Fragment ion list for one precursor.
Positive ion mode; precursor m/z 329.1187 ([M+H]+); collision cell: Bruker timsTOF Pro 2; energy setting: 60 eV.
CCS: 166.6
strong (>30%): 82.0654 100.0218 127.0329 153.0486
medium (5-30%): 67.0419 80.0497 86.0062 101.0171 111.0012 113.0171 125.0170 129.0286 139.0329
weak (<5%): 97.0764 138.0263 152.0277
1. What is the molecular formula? C15H16N6OS
2. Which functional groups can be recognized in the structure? tertiary amine; aniline nitrogen; pyridine; piperazine; thiazole
3. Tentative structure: c1ccc(-c2noc(CN3CCN(c4nccs4)CC3)n2)nc1
